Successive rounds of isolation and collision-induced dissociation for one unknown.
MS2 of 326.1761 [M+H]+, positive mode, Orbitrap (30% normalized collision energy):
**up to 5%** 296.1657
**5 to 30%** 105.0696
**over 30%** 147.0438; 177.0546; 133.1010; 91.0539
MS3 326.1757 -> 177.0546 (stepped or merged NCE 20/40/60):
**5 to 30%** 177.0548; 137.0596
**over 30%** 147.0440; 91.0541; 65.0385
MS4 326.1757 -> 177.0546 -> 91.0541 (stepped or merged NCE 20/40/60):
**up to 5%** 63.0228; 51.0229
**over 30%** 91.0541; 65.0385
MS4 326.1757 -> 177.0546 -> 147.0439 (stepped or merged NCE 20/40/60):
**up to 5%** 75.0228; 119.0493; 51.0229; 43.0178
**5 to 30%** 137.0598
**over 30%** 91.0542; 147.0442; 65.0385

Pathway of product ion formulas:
C20H24NO3+ -(C10H15N)-> C10H9O3+ -(C3H2O3)-> C7H7+
C20H24NO3+ -(C10H15N)-> C10H9O3+ -(CH2O)-> C9H7O2+
Q: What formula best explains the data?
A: C20H23NO3
Q: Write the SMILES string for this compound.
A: CCc1ccc(CCNC(=O)c2ccc(C3(O)COC3)cc2)cc1
